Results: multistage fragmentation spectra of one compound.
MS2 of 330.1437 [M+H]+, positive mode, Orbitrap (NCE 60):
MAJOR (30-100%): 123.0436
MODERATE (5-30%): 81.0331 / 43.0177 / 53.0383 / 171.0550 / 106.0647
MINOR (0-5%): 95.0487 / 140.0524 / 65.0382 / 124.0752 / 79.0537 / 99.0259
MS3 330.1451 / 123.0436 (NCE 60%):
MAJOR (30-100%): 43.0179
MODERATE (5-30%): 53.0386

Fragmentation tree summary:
C17H20N3O4+, minus C10H13N3O2 gives C7H7O2+
formula: C17H19N3O4
name: 2-[4-(2,5-dimethylfuran-3-carbonyl)piperazine-1-carbonyl]pyridin-3-ol
smiles: Cc1cc(C(=O)N2CCN(C(=O)c3ncccc3O)CC2)c(C)o1
